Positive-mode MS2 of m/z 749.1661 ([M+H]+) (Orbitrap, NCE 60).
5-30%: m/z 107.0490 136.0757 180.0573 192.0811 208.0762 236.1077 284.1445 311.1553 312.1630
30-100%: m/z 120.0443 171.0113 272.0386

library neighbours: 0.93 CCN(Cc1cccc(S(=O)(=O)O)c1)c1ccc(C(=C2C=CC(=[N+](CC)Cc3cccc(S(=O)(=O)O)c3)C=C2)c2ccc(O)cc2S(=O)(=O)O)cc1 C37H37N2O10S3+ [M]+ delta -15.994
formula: C37H36N2O9S3
precursor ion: C37H37N2O9S3+
class: Phenylmethylamines
smiles: CCN(Cc1cccc(S(=O)(=O)[O-])c1)c1ccc(C(=C2C=CC(=[N+](CC)Cc3cccc(S(=O)(=O)O)c3)C=C2)c2ccccc2S(=O)(=O)O)cc1
name: Brillant blue
